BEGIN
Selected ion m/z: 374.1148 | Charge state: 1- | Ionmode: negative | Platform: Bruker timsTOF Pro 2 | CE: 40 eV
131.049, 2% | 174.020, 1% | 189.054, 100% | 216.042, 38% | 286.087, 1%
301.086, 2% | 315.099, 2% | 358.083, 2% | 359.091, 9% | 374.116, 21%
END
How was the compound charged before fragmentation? [M-H]-. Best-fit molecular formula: C21H17N3O4. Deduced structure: COC(=O)c1n[nH]c2ccc(NC(=O)c3cc4ccccc4cc3OC)cc12.
